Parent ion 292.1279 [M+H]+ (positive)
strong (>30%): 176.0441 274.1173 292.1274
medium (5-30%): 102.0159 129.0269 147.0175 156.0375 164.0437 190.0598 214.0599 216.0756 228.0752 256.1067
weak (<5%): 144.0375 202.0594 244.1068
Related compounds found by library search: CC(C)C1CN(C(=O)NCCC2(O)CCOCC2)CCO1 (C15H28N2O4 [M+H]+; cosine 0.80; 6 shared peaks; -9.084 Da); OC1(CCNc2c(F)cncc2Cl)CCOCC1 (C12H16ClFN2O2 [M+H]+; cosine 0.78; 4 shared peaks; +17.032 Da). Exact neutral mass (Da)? 291.1195. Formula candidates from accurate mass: C8H18N7O3P (-0.9 ppm), C11H21ClF3NO2 (-2.3 ppm), C12H16F3N3O2 (+4.0 ppm), C14H17N3O4 (-4.4 ppm), C11H18FN3O5 (-8.3 ppm); 23 CHNOPSFCl formulas within 10 ppm. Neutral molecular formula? C12H16F3N3O2. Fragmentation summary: 274.1173 C12H15F3N3O+, 256.1067 C12H13F3N3+, 228.0752 C10H9F3N3+, 190.0598 C7H7F3N3+, 176.0441 C6H5F3N3+. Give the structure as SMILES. OCC(CO)C1CCN(c2nccc(C(F)(F)F)n2)C1. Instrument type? Bruker timsTOF Pro 2. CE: stepped 20/40/60 eV. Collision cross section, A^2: 162.7.
